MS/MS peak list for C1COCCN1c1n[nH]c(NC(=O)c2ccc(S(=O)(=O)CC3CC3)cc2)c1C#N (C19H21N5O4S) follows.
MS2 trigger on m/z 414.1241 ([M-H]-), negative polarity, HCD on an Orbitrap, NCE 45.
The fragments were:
mz_values = [65.0139, 90.0092, 104.0123, 191.0805, 205.9845, 206.9867, 208.0383, 218.0677, 220.0833, 238.0728, 250.0724, 288.1235, 295.1068, 327.0545, 327.0968, 414.1245]
intensity_values = [0.044, 0.419, 0.182, 0.038, 0.074, 0.079, 0.053, 0.317, 0.060, 0.332, 0.034, 0.032, 1.000, 0.044, 0.215, 0.040]
assignment = ["", "C4N3-", "C4N4-", "", "", "", "", "C9H8N5O2-", "C9H10N5O2-", "C12H8N5O-", "C13H8N5O-", "", "", "C15H11N4O3S-", "", "C19H20N5O4S-"]
